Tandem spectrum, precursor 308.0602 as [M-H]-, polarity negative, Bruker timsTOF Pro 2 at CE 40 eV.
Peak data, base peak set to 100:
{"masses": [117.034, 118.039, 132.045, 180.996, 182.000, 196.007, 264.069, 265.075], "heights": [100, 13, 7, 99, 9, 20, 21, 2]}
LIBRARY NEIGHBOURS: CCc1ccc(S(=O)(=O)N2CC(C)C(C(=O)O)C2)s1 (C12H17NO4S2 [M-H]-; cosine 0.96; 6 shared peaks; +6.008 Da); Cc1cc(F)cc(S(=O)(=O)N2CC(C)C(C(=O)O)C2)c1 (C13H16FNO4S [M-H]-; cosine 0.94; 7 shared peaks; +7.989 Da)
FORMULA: C14H15NO5S
PRECURSOR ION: C14H14NO5S-
FRAGMENTS: 264.069 C13H14NO3S-, 196.007 C8H6NO3S-, 180.996 C8H5O3S-, 117.034 C8H5O-
SMILES: c12cccc(S(=O)(=O)N3CC(C)C(C(=O)O)C3)c1occ2
